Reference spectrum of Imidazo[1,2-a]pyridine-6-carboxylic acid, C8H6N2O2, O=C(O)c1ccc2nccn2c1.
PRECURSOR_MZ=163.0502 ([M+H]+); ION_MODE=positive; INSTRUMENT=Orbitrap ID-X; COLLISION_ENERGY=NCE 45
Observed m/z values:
[
45.033;4
78.034;10
96.044;24
117.044;73 C7H5N2+
118.052;2 C7H6N2+
119.060;39 C7H7N2+
135.055;100 C7H7N2O+
163.050;58 C8H7N2O2+
]
